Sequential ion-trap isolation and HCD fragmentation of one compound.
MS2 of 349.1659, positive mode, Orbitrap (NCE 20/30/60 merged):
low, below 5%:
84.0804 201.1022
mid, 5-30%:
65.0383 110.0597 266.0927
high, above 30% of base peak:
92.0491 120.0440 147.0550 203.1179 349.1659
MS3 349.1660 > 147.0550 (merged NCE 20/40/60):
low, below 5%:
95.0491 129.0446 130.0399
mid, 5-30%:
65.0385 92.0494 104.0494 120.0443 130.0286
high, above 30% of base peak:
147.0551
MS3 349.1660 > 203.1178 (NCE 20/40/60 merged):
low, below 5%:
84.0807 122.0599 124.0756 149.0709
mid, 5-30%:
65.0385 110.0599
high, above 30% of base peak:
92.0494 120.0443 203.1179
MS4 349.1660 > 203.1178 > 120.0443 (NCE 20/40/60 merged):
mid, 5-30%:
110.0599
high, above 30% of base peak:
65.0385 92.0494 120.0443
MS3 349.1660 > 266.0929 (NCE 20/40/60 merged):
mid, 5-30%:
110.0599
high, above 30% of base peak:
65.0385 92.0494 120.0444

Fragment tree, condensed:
C20H21N4O2+ -(C12H14N2O)-> C8H7N2O+
C20H21N4O2+ -(C8H6N2O)-> C12H15N2O+ -(C5H9N)-> C7H6NO+
Which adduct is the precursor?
[M+H]+
Deduce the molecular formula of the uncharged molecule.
C20H20N4O2
Structure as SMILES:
Cc1ccncc1C(=O)N1CCC(n2cnc3ccccc3c2=O)CC1
